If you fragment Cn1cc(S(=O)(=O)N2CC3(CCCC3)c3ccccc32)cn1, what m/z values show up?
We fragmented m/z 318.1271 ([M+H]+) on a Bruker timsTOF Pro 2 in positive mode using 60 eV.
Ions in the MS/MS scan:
157.0892  60 (C11H11N+); 156.0810  62 (C11H10N+); 144.0807  102 (C10H10N+); 143.0728  90 (C10H9N+); 130.0654  1000 (C9H8N+); 127.0546  31 (C10H7+); 106.0644  39 (C7H8N+); 103.0542  49 (C8H7+); 83.0604  110 (C4H7N2+); 82.0522  277 (C4H6N2+); 81.0446  149 (C4H5N2+); 77.0382  56 (C6H5+)
